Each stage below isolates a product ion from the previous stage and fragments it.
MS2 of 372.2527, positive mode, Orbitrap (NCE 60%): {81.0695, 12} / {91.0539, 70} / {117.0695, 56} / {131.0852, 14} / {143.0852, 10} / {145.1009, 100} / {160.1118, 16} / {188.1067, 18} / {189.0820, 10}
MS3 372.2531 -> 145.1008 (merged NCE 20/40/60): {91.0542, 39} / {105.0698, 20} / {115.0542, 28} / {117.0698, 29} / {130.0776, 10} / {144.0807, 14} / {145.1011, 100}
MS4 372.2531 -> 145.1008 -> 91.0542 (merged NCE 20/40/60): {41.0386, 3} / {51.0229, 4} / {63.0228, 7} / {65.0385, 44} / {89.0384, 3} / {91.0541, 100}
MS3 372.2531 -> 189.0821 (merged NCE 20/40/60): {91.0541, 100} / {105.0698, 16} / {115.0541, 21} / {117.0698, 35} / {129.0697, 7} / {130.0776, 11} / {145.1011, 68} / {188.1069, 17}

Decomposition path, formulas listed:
C23H34NO3+ -(C12H21NO3)-> C11H13+ -(C4H6)-> C7H7+
Adduct: [M+H]+
Formula: C23H33NO3
Smiles: c1(C2CCN(C(=O)C3CCC(OCC4CCCO4)CC3)CC2)ccccc1
